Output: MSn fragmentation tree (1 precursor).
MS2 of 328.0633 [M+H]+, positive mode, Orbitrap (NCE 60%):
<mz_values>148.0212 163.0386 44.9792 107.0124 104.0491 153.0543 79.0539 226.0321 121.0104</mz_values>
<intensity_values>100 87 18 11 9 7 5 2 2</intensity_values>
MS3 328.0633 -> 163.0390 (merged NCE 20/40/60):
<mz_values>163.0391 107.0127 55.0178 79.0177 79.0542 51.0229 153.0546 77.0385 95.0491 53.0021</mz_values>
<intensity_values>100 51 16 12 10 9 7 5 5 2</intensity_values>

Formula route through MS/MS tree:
C17H14NO4S+ -(C8H7NOS)-> C9H7O3+
Formula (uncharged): C17H13NO4S. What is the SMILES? c1ccc2sc(COC(=O)c3ccc4c(c3)OCCO4)nc2c1.
